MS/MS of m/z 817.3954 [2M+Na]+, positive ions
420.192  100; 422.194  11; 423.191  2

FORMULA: C19H31N3O4S
INSTRUMENT: Bruker timsTOF Pro 2
COLLISION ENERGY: 20/40/60 eV combined
CCS: 276.0
